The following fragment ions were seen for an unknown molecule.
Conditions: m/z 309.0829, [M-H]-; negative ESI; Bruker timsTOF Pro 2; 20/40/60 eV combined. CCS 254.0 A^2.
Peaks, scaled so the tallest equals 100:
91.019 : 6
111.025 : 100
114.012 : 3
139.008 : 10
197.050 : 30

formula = C13H15FN4O2S
groups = urea, benzene ring, aryl fluoride
smiles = N(C(=O)NCC(C)Oc1ccccc1F)c1nnc(C)s1
